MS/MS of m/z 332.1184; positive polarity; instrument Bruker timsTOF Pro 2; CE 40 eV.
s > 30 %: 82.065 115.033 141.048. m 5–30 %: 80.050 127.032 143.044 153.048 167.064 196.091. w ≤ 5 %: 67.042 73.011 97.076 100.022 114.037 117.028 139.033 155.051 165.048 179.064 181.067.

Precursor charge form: [M+H]+
Determine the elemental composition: C15H17N5O2S
Structure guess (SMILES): N1(c2nc(C)cs2)CCN(Cc2nc(-c3ccoc3)no2)CC1
